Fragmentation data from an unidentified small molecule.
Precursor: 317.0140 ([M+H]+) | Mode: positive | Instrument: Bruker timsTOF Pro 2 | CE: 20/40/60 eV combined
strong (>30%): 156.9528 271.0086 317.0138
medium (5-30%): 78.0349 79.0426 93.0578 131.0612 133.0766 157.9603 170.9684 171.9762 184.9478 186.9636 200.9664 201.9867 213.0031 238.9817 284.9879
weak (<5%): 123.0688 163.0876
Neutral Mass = 316.0059
Fragments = 271.0086 C10H12BrN2O2+; 213.0031 C8H10BrN2+; 200.9664 C6H6BrN2O+; 184.9478 C6H4BrNO+; 157.9603 C5H5BrN+; 156.9528 C5H4BrN+; 79.0426 C5H5N+; 78.0349 C5H4N+
Neutral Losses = CH2O2 (formic acid (or H2O + CO)) to 271.0086
Formula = C11H13BrN2O4
Groups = carboxylic acid; amide; methoxy; pyridine; aryl bromide
Smiles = COCC(C)(NC(=O)c1ccncc1Br)C(=O)O
